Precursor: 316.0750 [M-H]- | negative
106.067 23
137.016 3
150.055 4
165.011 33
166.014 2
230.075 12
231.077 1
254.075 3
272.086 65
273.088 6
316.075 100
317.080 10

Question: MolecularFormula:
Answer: C17H16ClNO3
Question: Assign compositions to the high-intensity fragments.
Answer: 272.086 C16H15ClNO-, 230.075 C14H13ClN-, 165.011 C9H6ClO-, 150.055 C8H8NO2-, 137.016 C8H6Cl-, 106.067 C7H8N-
Question: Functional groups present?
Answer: carboxylic acid, amide, benzene ring, aryl chloride
Question: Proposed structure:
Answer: Cc1ccc(C(=O)O)cc1NC(=O)CCc1cccc(Cl)c1
Question: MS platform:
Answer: Bruker timsTOF Pro 2
Question: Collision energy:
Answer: 20 eV
Question: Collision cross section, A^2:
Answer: 177.7
